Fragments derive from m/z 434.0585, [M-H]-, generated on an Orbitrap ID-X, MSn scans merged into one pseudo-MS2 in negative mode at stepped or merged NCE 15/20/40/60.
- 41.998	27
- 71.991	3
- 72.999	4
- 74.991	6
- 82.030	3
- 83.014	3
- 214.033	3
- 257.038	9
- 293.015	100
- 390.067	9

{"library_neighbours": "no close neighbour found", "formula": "C19H18ClN3O5S", "fragments": "390.067 C18H17ClN3O3S-, 293.015 C13H10ClN2O2S-, 41.998 CNO-", "name": "cloxacillin", "smiles": "Cc1onc(-c2ccccc2Cl)c1C(=O)NC1C(=O)N2C1SC(C)(C)C2C(=O)O"}
